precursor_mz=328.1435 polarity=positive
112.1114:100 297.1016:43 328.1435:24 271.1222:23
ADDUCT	[M+H]+
FORMULA	C13H21N5O3S
NEUTRAL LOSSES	CH5N (methylamine) to 297.1016
GROUPS	amide; imide; tertiary amine; urea; thioether; piperidine
SMILES	CNC(=O)NC(=O)CSc1nnc(CN2CCC(C)CC2)o1
NAME	N-methyl-N'-[({5-[(4-methyl-1-piperidinyl)methyl]-1,3,4-oxadiazol-2-yl}sulfanyl)acetyl]urea
INSTRUMENT	Orbitrap ID-X
COLLISION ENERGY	15% (normalized)
